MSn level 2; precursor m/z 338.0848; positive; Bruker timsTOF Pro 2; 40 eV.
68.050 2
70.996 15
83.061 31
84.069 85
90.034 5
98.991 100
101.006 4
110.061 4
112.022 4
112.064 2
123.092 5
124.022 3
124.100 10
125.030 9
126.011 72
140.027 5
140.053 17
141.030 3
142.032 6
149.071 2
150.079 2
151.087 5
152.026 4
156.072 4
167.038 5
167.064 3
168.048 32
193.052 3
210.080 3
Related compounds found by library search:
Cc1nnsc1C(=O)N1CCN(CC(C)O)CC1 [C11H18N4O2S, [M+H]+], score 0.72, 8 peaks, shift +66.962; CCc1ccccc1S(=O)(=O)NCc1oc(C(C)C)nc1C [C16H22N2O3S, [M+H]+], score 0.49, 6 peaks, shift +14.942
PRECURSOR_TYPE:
[M+H]+
Anyone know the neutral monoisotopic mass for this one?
337.0764
Candidate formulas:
C14H18F3NOS2 (-2.0 ppm), C14H16ClN5OS (+3.3 ppm), C16H17Cl2N3O (+7.9 ppm); 86 CHNOPSFCl formulas within 10 ppm
Write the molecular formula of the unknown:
C14H16ClN5OS
Q: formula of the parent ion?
C14H17ClN5OS+
What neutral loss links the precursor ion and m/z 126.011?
C8H12N4OS
Can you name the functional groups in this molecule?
amide; tertiary amine; pyridine; piperazine; aryl chloride
Best-matching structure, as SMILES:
n1cc(Cl)ccc1CN1CCN(C(=O)c2snnc2C)CC1
